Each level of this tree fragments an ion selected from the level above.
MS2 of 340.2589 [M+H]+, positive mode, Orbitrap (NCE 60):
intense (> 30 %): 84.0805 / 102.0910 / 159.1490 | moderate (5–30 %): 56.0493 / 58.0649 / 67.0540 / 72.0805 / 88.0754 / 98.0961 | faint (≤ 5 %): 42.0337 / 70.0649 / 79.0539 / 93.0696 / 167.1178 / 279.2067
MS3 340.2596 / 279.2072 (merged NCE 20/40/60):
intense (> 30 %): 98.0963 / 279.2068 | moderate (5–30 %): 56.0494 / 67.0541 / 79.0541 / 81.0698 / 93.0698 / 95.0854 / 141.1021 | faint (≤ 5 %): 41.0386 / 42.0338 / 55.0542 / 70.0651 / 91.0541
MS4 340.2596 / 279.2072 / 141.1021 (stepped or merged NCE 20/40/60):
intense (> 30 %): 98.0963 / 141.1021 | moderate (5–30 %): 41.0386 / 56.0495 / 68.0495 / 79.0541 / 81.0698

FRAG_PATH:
C18H34N3O3+, minus C2H7NO gives C16H27N2O2+, minus C9H14O gives C7H13N2O+
1. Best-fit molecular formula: C18H33N3O3
2. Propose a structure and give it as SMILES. CC1CN(C(=O)NCC2CCOC3(CCC3)C2)CC(C)N1CCO
